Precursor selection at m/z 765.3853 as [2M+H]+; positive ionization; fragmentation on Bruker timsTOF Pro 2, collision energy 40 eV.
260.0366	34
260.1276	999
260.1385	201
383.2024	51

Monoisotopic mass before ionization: 382.1893. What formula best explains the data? C22H26N2O4. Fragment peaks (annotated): 260.1276 C15H18NO3+. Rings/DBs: 11. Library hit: 2-[N-ethyl-1-(5-hydroxy-1,2,3,4-tetrahydronaphthalen-1-yl)formamido]-N-(2-methoxyphenyl)acetamide. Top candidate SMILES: CCN(CC(=O)Nc1ccccc1OC)C(=O)C1CCCc2c(O)cccc21.
